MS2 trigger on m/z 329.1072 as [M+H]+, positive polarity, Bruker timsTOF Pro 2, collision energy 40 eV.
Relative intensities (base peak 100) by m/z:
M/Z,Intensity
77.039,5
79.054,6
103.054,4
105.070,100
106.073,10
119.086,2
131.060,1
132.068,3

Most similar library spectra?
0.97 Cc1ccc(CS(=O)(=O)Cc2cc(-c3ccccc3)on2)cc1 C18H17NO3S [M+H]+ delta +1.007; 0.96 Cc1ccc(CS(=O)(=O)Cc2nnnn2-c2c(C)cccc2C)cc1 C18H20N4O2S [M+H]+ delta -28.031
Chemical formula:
C16H16N4O2S
What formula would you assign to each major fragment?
105.070 C8H9+, 79.054 C6H7+, 77.039 C6H5+
Which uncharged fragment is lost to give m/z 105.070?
C8H8N4O2S
Diagnostic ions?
77.039 = phenyl
Q: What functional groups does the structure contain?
sulfone; benzene ring
Name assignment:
5-{[(4-methylphenyl)methanesulfonyl]methyl}-1-phenyl-1H-1,2,3,4-tetrazole
Structure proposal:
Cc1ccc(CS(=O)(=O)Cc2nnnn2-c2ccccc2)cc1
